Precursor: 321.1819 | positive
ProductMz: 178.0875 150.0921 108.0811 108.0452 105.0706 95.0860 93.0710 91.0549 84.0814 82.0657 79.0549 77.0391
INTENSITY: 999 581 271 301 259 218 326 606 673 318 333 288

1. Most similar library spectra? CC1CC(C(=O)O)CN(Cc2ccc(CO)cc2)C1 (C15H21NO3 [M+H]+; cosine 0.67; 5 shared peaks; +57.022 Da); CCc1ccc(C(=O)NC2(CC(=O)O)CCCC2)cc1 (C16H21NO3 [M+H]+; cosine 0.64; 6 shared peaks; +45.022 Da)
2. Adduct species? [M+H]+
3. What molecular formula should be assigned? C17H24N2O4
4. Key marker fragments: 84.0814 = tetrahydropyridinium (piperidine type)
5. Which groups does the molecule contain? carboxylic acid; amide; piperidine
6. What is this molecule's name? 2-[1-(5,5-dimethyl-4,5,6,7-tetrahydro-1,2-benzoxazole-3-carbonyl)piperidin-2-yl]acetic acid
7. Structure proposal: CC1(C)CCc2onc(C(=O)N3CCCCC3CC(=O)O)c2C1
8. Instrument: Bruker timsTOF Pro 2
9. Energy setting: 60 eV
